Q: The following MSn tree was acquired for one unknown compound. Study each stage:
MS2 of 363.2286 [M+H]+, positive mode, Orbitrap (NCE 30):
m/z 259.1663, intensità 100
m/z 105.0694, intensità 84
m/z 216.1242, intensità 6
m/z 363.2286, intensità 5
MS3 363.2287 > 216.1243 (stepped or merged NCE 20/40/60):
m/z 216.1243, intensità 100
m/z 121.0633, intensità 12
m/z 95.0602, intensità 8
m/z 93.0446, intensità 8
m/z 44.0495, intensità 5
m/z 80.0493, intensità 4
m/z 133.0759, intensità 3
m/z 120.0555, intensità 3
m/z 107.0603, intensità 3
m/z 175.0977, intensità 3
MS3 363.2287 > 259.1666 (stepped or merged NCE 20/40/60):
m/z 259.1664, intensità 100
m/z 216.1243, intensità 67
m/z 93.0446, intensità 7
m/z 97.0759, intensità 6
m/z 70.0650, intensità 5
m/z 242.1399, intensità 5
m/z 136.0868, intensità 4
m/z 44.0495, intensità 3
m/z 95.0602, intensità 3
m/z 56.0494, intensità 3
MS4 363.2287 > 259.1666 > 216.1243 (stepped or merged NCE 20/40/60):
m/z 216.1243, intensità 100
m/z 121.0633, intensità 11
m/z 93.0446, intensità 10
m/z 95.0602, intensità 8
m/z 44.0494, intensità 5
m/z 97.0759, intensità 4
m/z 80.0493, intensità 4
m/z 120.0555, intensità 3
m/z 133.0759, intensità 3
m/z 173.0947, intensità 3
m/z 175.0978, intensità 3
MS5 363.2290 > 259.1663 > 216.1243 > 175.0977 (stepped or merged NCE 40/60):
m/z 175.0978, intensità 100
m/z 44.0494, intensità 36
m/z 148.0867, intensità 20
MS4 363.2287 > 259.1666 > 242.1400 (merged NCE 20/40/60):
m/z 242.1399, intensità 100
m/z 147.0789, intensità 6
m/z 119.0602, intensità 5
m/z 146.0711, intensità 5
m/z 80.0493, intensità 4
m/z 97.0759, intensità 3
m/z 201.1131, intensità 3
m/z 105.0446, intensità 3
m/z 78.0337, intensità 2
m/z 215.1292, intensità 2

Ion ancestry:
C21H27N6+ -(C10H13N)-> C11H14N5+
C21H27N6+ -(C8H8)-> C13H19N6+ -(C2H5N)-> C11H14N5+ -(C2H3N)-> C9H11N4+
C21H27N6+ -(C8H8)-> C13H19N6+ -(H3N)-> C13H16N5+
FORMULA: C21H26N6
SMILES: Cc1cc(C)n(-c2cc(N3CCN(C(C)c4ccccc4)CC3)ncn2)n1
NAME: 4-(3,5-dimethyl-1H-pyrazol-1-yl)-6-[4-(1-phenylethyl)piperazin-1-yl]pyrimidine
